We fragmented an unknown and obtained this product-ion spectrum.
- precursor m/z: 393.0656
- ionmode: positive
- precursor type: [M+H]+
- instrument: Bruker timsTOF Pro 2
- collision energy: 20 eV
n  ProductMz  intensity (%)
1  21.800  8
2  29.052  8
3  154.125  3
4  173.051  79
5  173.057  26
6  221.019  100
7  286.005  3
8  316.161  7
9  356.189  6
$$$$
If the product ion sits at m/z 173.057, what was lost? C7H9ClN2O2S. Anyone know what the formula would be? C16H16ClF3N2O2S. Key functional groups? secondary amine, sulfonamide, benzene ring, trifluoromethyl, aryl chloride. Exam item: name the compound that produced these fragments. 2-chloro-4-[({1-[3-(trifluoromethyl)phenyl]ethyl}amino)methyl]benzene-1-sulfonamide. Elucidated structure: CC(NCc1ccc(S(N)(=O)=O)c(Cl)c1)c1cccc(C(F)(F)F)c1.
